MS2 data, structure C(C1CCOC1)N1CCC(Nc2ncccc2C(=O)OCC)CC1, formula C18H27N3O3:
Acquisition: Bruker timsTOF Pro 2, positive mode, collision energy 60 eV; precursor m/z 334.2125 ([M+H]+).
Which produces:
peak_list = [(69.071, 2), (70.066, 20), (78.034, 2), (83.050, 5), (83.074, 3), (93.045, 2), (96.081, 6), (98.097, 100), (105.045, 3), (106.029, 2), (121.040, 7), (159.056, 9), (159.092, 3), (187.086, 6)]
CCS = 183.1
